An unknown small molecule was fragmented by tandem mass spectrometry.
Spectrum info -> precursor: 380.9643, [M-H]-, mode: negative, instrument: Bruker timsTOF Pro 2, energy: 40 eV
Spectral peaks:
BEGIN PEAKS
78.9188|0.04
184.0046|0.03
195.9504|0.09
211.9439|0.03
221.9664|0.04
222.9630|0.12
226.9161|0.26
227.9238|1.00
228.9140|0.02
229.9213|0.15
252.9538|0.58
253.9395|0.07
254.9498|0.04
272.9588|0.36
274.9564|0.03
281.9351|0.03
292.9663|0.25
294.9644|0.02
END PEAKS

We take [M-H]-, so the intact neutral weighs 380.9643 + 1.0073 = 381.9716 Da.
The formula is C11H10BrF3N4OS (+1.3 ppm, RDBE 7).
Product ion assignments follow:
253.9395 C8H5BrN3S-, loss of C3H4F3NO
227.9238 C6H3BrN3S-, loss of C5H6F3NO
195.9504 C6H3BrN3-, loss of C5H6F3NOS
78.9188 Br-, loss of C11H9F3N4OS; bromide
Explained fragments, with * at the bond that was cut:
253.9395 *C(C)Sc1nc2cc(Br)cnc2[nH]1
227.9238 *Sc1nc2cc(Br)cnc2[nH]1
195.9504 *c1nc2cc(Br)cnc2[nH]1
This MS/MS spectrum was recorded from CC(Sc1nc2cc(Br)cnc2[nH]1)C(=O)NCC(F)(F)F, which has the formula C11H10BrF3N4OS.
